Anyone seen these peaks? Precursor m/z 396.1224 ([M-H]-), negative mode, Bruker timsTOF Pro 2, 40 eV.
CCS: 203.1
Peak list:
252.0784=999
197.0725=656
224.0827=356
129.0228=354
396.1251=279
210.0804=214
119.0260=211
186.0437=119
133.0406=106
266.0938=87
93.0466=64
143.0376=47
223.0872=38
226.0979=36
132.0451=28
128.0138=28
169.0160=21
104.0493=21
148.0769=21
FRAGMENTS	252.0784 C14H10N3O2-; 224.0827 C13H10N3O-; 197.0725 C12H9N2O-
FORMULA	C20H20ClN5O2
SMILES	Cc1nn(CC(=O)NCc2ccc(C(=O)Nc3ccncc3)cc2)c(C)c1Cl
